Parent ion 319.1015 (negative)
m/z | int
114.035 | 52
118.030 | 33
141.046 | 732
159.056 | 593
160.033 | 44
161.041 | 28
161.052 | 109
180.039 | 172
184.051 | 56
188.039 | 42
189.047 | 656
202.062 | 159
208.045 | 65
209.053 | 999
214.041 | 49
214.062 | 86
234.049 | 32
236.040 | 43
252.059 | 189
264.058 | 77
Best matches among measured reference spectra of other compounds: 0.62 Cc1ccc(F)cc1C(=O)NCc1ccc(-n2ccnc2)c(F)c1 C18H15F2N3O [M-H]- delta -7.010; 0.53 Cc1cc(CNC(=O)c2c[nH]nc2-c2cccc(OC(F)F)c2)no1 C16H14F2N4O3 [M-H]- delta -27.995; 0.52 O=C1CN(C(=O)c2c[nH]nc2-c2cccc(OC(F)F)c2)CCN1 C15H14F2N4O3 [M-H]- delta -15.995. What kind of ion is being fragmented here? [M-H]-. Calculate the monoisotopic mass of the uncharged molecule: 320.1085. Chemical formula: C15H14F2N4O2. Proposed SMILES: CC(C#N)CNC(=O)c1c[nH]nc1-c1cccc(OC(F)F)c1. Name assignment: N-(2-cyano-2-methylethyl)-3-[3-(difluoromethoxy)phenyl]-1H-pyrazole-4-carboxamide. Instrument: Bruker timsTOF Pro 2. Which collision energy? 40 eV. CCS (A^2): 174.0.
